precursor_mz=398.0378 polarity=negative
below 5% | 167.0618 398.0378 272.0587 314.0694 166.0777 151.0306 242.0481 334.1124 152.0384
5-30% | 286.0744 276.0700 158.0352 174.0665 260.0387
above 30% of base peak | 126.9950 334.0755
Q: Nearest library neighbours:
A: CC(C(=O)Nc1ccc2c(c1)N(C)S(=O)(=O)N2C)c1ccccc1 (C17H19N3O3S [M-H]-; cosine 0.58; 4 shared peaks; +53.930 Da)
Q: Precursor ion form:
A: [M-H]-
Q: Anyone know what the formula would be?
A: C16H15ClFN3O4S
Q: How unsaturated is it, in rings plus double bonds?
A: 10
Q: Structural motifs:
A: amide; aniline nitrogen; sulfonamide; benzene ring; aryl fluoride; aryl chloride
Q: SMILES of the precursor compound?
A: CN1c2cc(F)c(NC(=O)COc3ccc(Cl)cc3)cc2N(C)S1(=O)=O
Q: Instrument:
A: Orbitrap ID-X
Q: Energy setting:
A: NCE 15/20/60 merged
